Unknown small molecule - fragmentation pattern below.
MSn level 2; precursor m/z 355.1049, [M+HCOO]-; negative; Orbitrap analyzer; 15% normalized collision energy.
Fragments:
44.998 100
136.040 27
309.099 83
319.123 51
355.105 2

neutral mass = 310.1066
precursor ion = C17H15N4O5-
fragments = 309.099 C16H13N4O3-; 136.040 C7H6NO2-; 44.998 CHO2-
neutral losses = CH2O2 (formic acid from the adduct) to 309.099
formula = C16H14N4O3
rdbe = 12
groups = urea, benzene ring, pyridine, pyrazole
smiles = O=C(NCc1cnn2ccccc12)Nc1ccc2c(c1)OCO2
